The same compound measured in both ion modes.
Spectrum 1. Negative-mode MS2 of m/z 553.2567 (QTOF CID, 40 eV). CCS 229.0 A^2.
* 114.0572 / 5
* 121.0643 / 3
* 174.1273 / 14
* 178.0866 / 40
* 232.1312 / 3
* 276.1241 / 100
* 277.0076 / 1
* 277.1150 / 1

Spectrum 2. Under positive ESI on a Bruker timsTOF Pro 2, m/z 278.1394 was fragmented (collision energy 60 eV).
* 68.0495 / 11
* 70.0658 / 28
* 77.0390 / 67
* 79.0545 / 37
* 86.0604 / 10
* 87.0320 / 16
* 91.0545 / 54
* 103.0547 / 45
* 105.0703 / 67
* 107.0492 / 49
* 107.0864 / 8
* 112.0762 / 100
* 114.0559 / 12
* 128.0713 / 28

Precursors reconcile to 277.1320 from 553.2567 as [2M-H]-; 277.1321 from 278.1394 as [M+H]+.
Formula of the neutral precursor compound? C15H19NO4
Assigned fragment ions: from the [M+H]+ precursor, 112.0762 C6H10NO+; 107.0492 C7H7O+; 105.0703 C8H9+; 91.0545 C7H7+; 77.0390 C6H5+
Write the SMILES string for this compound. Cc1ccc(OCC(=O)N2CCC(C(=O)O)C2)cc1C
What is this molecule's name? 1-[2-(3,4-dimethylphenoxy)acetyl]pyrrolidine-3-carboxylic acid
